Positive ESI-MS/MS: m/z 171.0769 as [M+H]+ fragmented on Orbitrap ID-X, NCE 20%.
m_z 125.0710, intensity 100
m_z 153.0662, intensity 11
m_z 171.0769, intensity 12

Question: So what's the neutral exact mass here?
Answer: 170.0691
Question: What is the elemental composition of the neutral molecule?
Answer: C7H10N2O3
Question: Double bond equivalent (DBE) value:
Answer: 4
Question: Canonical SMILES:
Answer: CC1=NN(C)C(=O)C1CC(=O)O
